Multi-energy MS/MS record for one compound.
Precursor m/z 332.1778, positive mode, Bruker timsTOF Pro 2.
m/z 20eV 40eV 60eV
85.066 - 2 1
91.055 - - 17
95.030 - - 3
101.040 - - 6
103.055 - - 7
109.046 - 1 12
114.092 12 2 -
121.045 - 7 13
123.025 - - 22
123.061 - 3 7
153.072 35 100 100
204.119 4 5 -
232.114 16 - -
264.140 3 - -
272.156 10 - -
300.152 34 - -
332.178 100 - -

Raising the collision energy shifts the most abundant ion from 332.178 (C18H23FN3O2+) to 153.072 (C9H10FO+).
Adduct: [M+H]+
Fragments: 300.152 C17H19FN3O+; 232.114 C14H15FNO+; 153.072 C9H10FO+; 121.045 C8H6F+; 114.092 C6H12NO+; 109.046 C7H6F+
Formula: C18H22FN3O2
Smiles: COC(C)(C(=O)N1CCC(n2ccnc2)CC1)c1ccccc1F
